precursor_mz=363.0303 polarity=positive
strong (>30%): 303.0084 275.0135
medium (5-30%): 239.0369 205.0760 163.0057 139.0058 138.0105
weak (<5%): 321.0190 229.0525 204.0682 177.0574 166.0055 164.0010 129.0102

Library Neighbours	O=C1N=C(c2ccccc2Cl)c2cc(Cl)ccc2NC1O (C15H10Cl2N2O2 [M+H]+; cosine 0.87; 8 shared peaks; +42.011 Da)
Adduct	[M+H]+
Neutral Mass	362.0225
Formula	C17H12Cl2N2O3
Neutral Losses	C2H4O2 (acetic acid) to 303.0084
Class	Benzodiazepines / 1,4-benzodiazepines
Name	Lorazepam acetate
Smiles	c1(C2=NC(OC(C)=O)C(=O)Nc3ccc(Cl)cc32)ccccc1Cl
Instrument	Orbitrap ID-X, MSn scans merged into one pseudo-MS2
Collision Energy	stepped or merged NCE 15/20/40/60
